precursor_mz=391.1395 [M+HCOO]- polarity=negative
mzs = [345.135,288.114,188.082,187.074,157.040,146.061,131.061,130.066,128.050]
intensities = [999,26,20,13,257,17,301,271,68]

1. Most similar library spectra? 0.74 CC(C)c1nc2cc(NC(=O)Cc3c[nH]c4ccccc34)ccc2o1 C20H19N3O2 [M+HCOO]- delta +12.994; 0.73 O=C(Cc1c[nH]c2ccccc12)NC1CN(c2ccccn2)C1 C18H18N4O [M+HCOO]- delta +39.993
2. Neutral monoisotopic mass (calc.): 346.1430
3. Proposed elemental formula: C20H18N4O2
4. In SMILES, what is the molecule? CNC(=O)c1cc2cc(NC(=O)Cc3c[nH]c4ccccc34)ccc2[nH]1
5. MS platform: Orbitrap ID-X
6. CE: NCE 15/20/60 merged
